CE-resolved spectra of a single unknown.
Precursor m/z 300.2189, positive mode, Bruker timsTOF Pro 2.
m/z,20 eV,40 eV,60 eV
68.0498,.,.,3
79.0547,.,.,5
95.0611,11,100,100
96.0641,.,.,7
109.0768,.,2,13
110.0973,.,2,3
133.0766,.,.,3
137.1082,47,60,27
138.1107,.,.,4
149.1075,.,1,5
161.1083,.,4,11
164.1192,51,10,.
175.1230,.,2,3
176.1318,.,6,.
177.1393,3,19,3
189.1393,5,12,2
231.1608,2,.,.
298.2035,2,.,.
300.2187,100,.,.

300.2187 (C17H26N5+) dominates at low energy and 95.0611 (C5H7N2+) at high energy.
Question: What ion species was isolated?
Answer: [M+H]+
Question: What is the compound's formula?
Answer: C17H25N5
Question: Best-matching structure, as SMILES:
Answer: C(c1ccnn1C)N1CCCC1c1nc2c(n1C)CCCC2
